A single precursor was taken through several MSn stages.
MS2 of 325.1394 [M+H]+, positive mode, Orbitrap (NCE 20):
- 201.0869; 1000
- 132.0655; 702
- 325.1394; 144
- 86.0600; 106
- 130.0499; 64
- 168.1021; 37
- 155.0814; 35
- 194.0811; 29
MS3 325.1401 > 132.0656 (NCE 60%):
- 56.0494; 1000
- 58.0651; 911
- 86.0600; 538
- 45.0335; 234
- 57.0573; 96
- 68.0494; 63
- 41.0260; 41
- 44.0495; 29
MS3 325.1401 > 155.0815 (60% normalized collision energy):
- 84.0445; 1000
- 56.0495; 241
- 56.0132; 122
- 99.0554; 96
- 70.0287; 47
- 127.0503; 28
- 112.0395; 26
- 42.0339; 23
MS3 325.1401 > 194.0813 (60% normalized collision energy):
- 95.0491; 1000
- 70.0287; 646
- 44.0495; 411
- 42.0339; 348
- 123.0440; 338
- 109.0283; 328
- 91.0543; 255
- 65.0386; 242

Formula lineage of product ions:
C15H21N2O6+ -(C10H11NO3)-> C5H10NO3+
C15H21N2O6+ -(C8H10O4)-> C7H11N2O2+
C15H21N2O6+ -(C5H9NO3)-> C10H12NO3+
Which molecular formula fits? C15H20N2O6
In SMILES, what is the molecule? c1(OCCNC(=O)N2CCOC(C(=O)O)C2)ccc(OC)cc1
